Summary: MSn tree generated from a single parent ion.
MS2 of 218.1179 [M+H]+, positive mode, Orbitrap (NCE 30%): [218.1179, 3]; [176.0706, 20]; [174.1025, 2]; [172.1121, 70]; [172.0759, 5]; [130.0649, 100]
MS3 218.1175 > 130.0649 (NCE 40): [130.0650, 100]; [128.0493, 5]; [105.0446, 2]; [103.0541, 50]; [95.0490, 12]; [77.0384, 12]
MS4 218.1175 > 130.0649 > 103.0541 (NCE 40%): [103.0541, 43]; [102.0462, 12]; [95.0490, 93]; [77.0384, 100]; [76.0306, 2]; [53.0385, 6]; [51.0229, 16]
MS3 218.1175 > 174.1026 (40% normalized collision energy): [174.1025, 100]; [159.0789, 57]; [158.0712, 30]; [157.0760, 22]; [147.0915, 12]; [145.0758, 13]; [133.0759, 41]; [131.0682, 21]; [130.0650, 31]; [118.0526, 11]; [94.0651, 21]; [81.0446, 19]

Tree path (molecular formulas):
C13H16NO2+ -(C4H8O2)-> C9H8N+ -(CHN)-> C8H7+
C13H16NO2+ -(CH2NO)-> C12H14O+
Which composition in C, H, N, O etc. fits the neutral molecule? C13H15NO2
Canonical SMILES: CC(C)n1cc(CC(=O)O)c2ccccc21
